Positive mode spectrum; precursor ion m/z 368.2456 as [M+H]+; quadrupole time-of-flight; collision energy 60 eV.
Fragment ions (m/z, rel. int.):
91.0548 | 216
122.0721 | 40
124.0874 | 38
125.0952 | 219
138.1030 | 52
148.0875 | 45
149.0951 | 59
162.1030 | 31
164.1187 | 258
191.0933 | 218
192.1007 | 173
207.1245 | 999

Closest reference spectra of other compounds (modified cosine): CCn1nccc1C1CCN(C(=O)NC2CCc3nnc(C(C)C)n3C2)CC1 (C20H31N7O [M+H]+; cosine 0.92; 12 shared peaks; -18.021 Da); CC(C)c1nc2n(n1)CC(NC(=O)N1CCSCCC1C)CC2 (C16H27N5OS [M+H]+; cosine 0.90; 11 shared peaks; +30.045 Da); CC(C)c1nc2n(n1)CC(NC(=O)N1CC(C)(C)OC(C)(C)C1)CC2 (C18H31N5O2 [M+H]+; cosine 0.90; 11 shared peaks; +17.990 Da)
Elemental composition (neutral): C21H29N5O
Ion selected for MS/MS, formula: C21H30N5O+
What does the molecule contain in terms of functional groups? urea; benzene ring
Identify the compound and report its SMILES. CCC1(c2ccccc2)CN(C(=O)NC2CCc3nnc(C(C)C)n3C2)C1
